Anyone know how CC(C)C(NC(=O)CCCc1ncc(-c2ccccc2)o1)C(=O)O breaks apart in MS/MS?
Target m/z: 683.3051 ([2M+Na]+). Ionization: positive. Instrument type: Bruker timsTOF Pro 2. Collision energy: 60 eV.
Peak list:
>30% | 353.1480 254.0792 214.0867
5-30% | 140.0685
<5% | 236.0710
